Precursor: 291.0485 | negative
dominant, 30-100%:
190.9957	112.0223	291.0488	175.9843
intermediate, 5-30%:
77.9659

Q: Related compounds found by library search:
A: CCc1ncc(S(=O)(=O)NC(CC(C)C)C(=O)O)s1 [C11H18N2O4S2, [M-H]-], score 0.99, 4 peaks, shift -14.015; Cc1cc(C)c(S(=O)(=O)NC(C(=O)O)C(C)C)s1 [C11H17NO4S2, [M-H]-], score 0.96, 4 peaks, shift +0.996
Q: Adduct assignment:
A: [M-H]-
Q: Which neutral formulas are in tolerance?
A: C12H11F3O5 (-0.3 ppm), C8H10F2N6O2S (+1.3 ppm), C10H16N2O4S2 (+2.1 ppm), C11H12N6S2 (-2.4 ppm), C10H10F6O3 (+8.1 ppm); 61 CHNOPSFCl formulas within 10 ppm
Q: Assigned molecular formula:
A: C10H16N2O4S2
Q: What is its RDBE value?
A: 4
Q: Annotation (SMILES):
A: CCc1ncc(S(=O)(=O)NC(C(=O)O)C(C)C)s1
Q: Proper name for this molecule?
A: (2S)-2-(2-ethyl-1,3-thiazole-5-sulfonamido)-3-methylbutanoic acid
Q: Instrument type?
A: Bruker timsTOF Pro 2
Q: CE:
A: stepped 20/40/60 eV
Q: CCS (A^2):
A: 161.8
